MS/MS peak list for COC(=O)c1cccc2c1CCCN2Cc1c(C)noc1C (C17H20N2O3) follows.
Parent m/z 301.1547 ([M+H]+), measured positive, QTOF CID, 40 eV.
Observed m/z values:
{"ions": [[68.0495, 100, "C4H6N+"], [110.0606, 98, "C6H8NO+"], [130.0650, 11, "C9H8N+"], [131.0719, 12], [132.0808, 7, "C9H10N+"], [144.0814, 7, "C10H10N+"], [158.0604, 12, "C10H8NO+"], [159.0685, 3, "C10H9NO+"], [160.0764, 9, "C10H10NO+"], [164.0708, 27, "C9H10NO2+"], [182.0967, 4], [190.0863, 9, "C11H12NO2+"], [192.1032, 11, "C11H14NO2+"], [204.1026, 6, "C12H14NO2+"]]}
CCS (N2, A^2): 169.6
